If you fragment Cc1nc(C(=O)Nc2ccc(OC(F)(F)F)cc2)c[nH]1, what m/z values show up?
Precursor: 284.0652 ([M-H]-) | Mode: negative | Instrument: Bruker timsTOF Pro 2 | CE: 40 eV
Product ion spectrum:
strong (>30%): 81.046 [C4H5N2-] 84.991 [CF3O-]
medium (5-30%): 176.033 [C7H5F3NO-] 110.041
weak (<5%): 107.038 [C6H5NO-]
